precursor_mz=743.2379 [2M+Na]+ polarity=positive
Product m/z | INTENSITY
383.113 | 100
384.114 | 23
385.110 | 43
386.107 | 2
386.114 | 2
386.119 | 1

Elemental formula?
C19H21ClN2O3
MS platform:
Bruker timsTOF Pro 2
CE:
40 eV
CCS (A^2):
271.4
